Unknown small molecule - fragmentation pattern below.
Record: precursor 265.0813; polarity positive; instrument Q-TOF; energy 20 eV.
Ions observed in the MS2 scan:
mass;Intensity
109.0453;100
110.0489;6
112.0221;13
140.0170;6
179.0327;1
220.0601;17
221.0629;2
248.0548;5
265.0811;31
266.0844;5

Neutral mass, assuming [M+H]+: 265.0813 - 1.0073 = 264.0740 Da.
10 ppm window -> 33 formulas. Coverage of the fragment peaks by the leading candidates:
C10H14F2N2O2S -1.4 ppm, 81%
C13H13FN2OS +2.9 ppm, 91%
C6H10F2N8S +8.7 ppm, 74%
C10H17FN2OS2 -9.9 ppm, 77%
On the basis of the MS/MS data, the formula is C13H13FN2OS (+2.9 ppm; 8 rings and double bonds).
Taking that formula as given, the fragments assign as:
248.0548 C13H11FNOS+, loss of ammonia (H3N)
140.0170 C6H6NOS+, loss of C7H8FN
109.0453 C7H6F+, loss of C6H8N2OS; fluorobenzyl
Putative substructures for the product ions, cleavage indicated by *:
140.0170 *C(=O)Cc1csc(C)n1
109.0453 *Cc1ccc(F)cc1
Conclusion: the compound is c1cc(CNC(=O)Cc2csc(C)n2)ccc1F, formula C13H13FN2OS.
